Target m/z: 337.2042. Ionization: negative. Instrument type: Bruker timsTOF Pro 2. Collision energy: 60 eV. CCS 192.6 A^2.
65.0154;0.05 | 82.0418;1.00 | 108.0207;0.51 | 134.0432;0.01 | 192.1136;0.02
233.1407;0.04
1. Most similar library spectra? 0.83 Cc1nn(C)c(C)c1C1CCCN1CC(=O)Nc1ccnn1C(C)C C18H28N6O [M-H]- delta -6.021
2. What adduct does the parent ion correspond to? [M-H]-
3. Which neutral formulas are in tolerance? C20H26N4O (+2.4 ppm), C10H24F2N10O (+3.6 ppm), C15H32FN2O3P (-5.9 ppm); 24 CHNOPSFCl formulas within 10 ppm
4. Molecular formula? C20H26N4O
5. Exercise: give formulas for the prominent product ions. 233.1407 C12H17N4O-, 108.0207 C4H2N3O-, 82.0418 C3H4N3-, 65.0154 C3HN2-
6. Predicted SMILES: O=C(Nc1ccnn1CCc1ccccc1)C1CC1C1CCNCC1
